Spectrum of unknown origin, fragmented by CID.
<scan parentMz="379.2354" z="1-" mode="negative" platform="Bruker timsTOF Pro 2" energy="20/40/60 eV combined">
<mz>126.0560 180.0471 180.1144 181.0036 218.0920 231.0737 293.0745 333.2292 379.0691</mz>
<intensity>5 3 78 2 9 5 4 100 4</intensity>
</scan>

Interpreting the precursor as [M+HCOO]- gives M = 379.2354 - 44.9982, i.e. 334.2372 Da.
Tolerance 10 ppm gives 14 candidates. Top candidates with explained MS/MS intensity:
C18H30N4O2 +1.0 ppm, 93%
C16H35N2O3P -4.0 ppm, 93%
C16H29F3N4 +8.3 ppm, 93%
C14H26N10 +9.0 ppm, 93%
C18H30N4O2 and C14H26N10 tie on the fragments. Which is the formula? C18H30N4O2 (+1.0 ppm, RDBE 6).
Fragment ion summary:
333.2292 C18H29N4O2-, loss of formic acid from the adduct (CH2O2)
218.0920 C11H12N3O2-, loss of C8H19NO2
180.1144 C9H14N3O-, loss of C10H17NO3
126.0560 C6H8NO2-, loss of C13H23N3O2
Candidate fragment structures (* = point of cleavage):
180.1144 *NC(=O)C(C)Cc1c(C)n[nH]c1C
126.0560 *C(=O)CCNC(=O)C(*)C
Assigned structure Cc1n[nH]c(C)c1CC(C)C(=O)NCCC(=O)N1CCCCC1C; molecular formula C18H30N4O2.
Alternative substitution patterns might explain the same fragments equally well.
